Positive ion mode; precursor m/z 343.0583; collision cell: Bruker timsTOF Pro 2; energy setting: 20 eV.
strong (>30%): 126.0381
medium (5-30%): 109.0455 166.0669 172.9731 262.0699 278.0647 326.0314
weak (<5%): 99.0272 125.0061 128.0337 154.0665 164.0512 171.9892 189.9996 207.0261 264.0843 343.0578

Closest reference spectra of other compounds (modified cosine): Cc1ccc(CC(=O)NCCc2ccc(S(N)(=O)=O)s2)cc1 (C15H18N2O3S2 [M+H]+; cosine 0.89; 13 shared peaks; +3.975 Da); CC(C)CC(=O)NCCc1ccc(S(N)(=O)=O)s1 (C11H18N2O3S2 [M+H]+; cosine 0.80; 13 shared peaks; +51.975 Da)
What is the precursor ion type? [M+H]+
Based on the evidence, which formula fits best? C14H15FN2O3S2
Can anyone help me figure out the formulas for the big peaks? 326.0314 C14H13FNO3S2+, 262.0699 C14H13FNOS+, 189.9996 C6H8NO2S2+, 166.0669 C9H9FNO+, 109.0455 C7H6F+
What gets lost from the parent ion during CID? H3N (ammonia) to 326.0314
What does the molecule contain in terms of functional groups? amide; sulfonamide; benzene ring; thiophene; aryl fluoride
Compound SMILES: NS(=O)(=O)c1ccc(CCNC(=O)Cc2cccc(F)c2)s1
